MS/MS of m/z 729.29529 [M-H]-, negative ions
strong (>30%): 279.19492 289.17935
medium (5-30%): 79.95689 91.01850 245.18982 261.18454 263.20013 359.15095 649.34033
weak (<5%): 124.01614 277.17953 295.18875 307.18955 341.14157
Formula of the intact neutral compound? C35H54O12S2. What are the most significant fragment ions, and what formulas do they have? 289.17935 C18H25O3-, 279.19492 C17H27O3-, 263.20013 C17H27O2-, 261.18454 C17H25O2-, 79.95689 O3S-. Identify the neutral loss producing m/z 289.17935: C17H28O9S2. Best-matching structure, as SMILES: CCCCCCCCCCCc1c(O)cc(O)cc1C(=O)OC(CCC)CCCCCCCc1cc(OS(=O)(=O)O)cc(OS(=O)(=O)O)c1. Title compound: 11-(3,5-disulfooxyphenyl)undecan-4-yl 3,5-dihydroxy-2-undecylbenzoate. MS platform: Orbitrap ID-X. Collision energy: NCE 15/20/60 merged.
